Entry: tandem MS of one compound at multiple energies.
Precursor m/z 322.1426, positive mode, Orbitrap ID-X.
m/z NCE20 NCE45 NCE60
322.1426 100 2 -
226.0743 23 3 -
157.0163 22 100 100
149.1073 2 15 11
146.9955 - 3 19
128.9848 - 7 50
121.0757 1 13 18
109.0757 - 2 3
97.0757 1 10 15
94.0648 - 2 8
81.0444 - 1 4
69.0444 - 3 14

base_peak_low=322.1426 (C15H21ClN5O+); base_peak_high=157.0163 (C6H6ClN2O+)
{"adduct": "[M+H]+", "fragments": "226.0743 C10H13ClN3O+, 157.0163 C6H6ClN2O+, 149.1073 C9H13N2+, 128.9848 C4H2ClN2O+, 121.0757 C7H9N2+, 97.0757 C5H9N2+, 69.0444 C3H5N2+", "formula": "C15H20ClN5O", "name": "5-[1-(4-CHLORO-1-ETHYL-1H-PYRAZOLE-5-CARBONYL)PYRROLIDIN-2-YL]-1-ETHYL-1H-PYRAZOLE", "smiles": "CCn1nccc1C1CCCN1C(=O)c1c(Cl)cnn1CC"}
